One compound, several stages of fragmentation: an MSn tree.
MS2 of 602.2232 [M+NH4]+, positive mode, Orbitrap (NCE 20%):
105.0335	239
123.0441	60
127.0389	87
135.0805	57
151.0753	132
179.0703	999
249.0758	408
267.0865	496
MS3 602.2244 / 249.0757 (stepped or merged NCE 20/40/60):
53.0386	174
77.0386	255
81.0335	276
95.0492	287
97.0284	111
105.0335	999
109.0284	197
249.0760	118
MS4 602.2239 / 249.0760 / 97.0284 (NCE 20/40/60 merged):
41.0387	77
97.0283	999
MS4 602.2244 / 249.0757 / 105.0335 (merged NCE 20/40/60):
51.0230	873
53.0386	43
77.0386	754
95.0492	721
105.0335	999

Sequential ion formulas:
C30H36NO12+, minus C17H23NO7 gives C13H13O5+, minus C8H8O3 gives C5H5O2+
C30H36NO12+, minus C17H23NO7 gives C13H13O5+, minus C6H8O4 gives C7H5O+
1. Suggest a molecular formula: C30H32O12
2. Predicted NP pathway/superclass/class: Terpenoids; Monoterpenoids
3. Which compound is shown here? Benzoylpaeoniflorin
4. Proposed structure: CC12CC3(O)OC(O1)C1(COC(=O)c4ccccc4)C3CC21OC1OC(COC(=O)c2ccccc2)C(O)C(O)C1O
